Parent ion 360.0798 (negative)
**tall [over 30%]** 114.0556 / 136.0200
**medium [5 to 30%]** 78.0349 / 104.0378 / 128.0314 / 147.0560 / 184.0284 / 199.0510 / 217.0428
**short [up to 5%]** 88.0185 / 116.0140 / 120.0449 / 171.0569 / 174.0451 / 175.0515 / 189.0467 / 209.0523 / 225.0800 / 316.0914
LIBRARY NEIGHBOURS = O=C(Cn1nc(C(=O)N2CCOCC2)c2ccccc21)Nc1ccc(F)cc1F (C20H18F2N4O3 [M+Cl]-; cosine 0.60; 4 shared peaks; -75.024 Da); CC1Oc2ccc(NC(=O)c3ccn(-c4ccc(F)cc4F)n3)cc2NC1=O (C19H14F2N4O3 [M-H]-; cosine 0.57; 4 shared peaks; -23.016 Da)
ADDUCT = [M-H]-
NEUTRAL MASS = 361.0874
FORMULA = C17H13F2N3O4
GROUPS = carboxylic acid; amide; lactam; benzene ring; pyridine; aryl fluoride
NAME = 5-{[1-(2,6-difluorophenyl)-2-oxopyrrolidin-3-yl]carbamoyl}pyridine-2-carboxylic acid
SMILES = O=C(NC1CCN(c2c(F)cccc2F)C1=O)c1ccc(C(=O)O)nc1
INSTRUMENT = Bruker timsTOF Pro 2
COLLISION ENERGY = 40 eV
CCS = 194.9
